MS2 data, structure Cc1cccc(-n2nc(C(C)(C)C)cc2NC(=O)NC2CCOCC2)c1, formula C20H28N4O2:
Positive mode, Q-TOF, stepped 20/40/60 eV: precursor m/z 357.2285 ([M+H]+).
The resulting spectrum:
107.0729,2.7% C7H9N+;120.0810,8.5%;130.0654,6.0%;132.0691,11.3%;133.0757,6.9%;147.0918,9.3%;157.0754,3.8% C10H9N2+;174.1029,43.5% C10H12N3+;200.0820,15.0% C11H10N3O+;200.1190,2.4%;214.1341,10.1% C13H16N3+;215.1403,6.4%;226.0976,2.4% C13H12N3O+;230.1656,66.0% C14H20N3+;240.1130,4.6% C14H14N3O+;241.1198,3.5%;256.1448,68.8% C15H18N3O+;357.2291,100.0% C20H29N4O2+
CCS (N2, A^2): 202.2
